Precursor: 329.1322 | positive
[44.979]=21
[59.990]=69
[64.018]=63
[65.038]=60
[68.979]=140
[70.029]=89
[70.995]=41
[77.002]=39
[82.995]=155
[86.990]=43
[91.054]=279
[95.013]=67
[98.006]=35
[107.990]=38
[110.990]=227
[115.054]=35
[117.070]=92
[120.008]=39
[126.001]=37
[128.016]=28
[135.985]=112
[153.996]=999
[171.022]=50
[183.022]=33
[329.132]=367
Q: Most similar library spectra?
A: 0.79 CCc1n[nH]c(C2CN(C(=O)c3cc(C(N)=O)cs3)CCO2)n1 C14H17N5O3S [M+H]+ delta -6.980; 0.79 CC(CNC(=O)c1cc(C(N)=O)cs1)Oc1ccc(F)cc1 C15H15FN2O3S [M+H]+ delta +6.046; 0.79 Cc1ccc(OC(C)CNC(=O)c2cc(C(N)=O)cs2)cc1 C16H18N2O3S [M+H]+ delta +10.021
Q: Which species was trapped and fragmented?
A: [M+H]+
Q: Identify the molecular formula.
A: C18H20N2O2S
Q: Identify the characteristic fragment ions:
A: 91.054 = benzyl/tropylium
Q: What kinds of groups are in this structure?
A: amide, benzene ring, pyrrolidine, thiophene
Q: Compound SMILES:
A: O=C(N)c1csc(C(=O)N2CCCC2CCc2ccccc2)c1
Q: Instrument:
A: Orbitrap ID-X, MSn scans merged into one pseudo-MS2
Q: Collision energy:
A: NCE 20/30/40/60 merged
